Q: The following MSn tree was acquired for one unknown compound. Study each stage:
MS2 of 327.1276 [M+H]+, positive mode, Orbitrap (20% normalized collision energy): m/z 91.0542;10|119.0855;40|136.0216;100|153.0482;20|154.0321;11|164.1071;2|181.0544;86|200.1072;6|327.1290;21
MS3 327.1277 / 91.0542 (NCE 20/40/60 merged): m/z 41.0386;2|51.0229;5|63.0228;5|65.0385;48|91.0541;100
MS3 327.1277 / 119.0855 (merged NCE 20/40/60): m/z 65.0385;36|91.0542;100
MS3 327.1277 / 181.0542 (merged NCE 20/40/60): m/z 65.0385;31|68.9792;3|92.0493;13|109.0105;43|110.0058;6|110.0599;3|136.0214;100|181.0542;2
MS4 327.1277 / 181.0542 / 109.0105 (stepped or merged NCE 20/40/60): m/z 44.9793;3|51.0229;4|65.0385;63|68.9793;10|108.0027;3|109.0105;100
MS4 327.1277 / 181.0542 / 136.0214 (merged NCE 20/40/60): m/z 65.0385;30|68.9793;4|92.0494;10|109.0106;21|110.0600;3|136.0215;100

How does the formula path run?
C17H19N4OS+, minus C10H12N4OS gives C7H7+
C17H19N4OS+, minus C8H8N4OS gives C9H11+
C17H19N4OS+, minus C10H10O gives C7H9N4S+, minus H3N3 gives C7H6NS+
1. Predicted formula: C17H18N4OS
2. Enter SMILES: CCC(C(=O)NCc1cn(-c2cccs2)nn1)c1ccccc1
